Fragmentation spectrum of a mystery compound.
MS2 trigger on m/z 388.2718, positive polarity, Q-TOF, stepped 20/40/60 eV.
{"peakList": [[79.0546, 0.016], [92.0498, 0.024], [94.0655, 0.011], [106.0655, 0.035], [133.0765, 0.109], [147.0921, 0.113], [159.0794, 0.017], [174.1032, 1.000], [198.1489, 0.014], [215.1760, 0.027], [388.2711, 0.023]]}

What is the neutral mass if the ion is [M+H]+? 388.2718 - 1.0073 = 387.2645 Da.
Of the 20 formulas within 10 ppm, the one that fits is C21H33N5O2 (+2.8 ppm, RDBE 8).
Assign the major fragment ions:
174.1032 C10H12N3+, loss of C11H22N2O2
147.0921 C9H11N2+, loss of C12H23N3O2
106.0655 C7H8N+, loss of C14H26N4O2
Fragment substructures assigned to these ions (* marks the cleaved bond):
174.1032 *C(C)c1cnc2cc(C)nn2c1C
Answer: C21H33N5O2, CCOC1CC(CNC(C)c2cnc3cc(C)nn3c2C)(N2CCOCC2)C1
